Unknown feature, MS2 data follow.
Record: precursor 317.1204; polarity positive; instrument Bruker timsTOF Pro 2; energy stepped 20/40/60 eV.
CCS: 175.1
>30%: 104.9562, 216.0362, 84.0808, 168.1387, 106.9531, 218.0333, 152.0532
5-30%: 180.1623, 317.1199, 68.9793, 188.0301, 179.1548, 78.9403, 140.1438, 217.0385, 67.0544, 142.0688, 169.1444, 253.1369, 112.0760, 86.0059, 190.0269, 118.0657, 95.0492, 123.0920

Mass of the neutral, [M+H]+ basis: 317.1204 - 1.0073 = 316.1131 Da
55 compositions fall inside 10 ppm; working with C13H21ClN4OS (+2.1 ppm; RDBE 5).
Annotated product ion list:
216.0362 C8H11ClN3S+, loss of C5H11NO
180.1623 C11H20N2+, loss of C2H2ClN2OS
179.1548 C11H19N2+, loss of C2H3ClN2OS
168.1387 C10H18NO+, loss of C3H4ClN3S
140.1438 C9H18N+, loss of C4H4ClN3OS
84.0808 C5H10N+, loss of C8H12ClN3OS
67.0544 C5H7+, loss of C8H15ClN4OS
Rough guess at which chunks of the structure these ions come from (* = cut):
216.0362 *C1(NCc2nnsc2Cl)CCCC1
168.1387 *C1(C(=O)NCC(C)C)CCCC1
84.0808 *NC1(*)CCCC1
67.0544 *C1(*)CCCC1
So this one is 1-{[(5-chloro-1,2,3-thiadiazol-4-yl)methyl]amino}-N-(2-methylpropyl)cyclopentane-1-carboxamide, C13H21ClN4OS, with SMILES CC(C)CNC(=O)C1(NCc2nnsc2Cl)CCCC1.
